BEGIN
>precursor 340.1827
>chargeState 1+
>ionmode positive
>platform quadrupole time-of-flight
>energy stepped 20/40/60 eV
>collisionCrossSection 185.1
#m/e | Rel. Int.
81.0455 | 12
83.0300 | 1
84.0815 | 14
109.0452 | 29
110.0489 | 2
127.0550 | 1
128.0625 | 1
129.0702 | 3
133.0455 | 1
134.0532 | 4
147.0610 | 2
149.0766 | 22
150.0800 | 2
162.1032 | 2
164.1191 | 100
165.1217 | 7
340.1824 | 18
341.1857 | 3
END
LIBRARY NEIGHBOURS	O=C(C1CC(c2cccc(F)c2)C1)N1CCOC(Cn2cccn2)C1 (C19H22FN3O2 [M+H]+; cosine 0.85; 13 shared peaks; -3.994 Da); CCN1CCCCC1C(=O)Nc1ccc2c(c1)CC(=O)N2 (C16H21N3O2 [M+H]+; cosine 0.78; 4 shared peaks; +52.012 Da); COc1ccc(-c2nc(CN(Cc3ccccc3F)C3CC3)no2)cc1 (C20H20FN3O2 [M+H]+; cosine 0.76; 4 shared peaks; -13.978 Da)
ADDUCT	[M+H]+
FORMULA	C20H22FN3O
PRECURSOR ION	C20H23FN3O+
RDBE	11
NAME	2-{1-[3-(4-fluorophenyl)cyclobutanecarbonyl]piperidin-2-yl}pyrimidine
SMILES	C1CCC(c2ncccn2)N(C(=O)C2CC(c3ccc(F)cc3)C2)C1
